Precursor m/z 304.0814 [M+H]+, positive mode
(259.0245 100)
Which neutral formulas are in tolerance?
C11H10ClN9 (-2.1 ppm), C14H8F3N5 (+3.1 ppm), C16H17NOS2 (-3.4 ppm), C10H22ClNO3S2 (+3.8 ppm), C8H10F5N5O2 (-4.4 ppm); 26 CHNOPSFCl formulas within 5 ppm
Elemental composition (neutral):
C16H17NOS2
Can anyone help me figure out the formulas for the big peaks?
259.0245 C14H11OS2+
Which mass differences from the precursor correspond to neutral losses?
C2H7N (dimethylamine or ethylamine) to 259.0245
Structure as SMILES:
c1(C)sc(CN(C)C)c2c1C(=O)c1ccccc1CS2
Which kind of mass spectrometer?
Orbitrap ID-X
Collision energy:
NCE 15
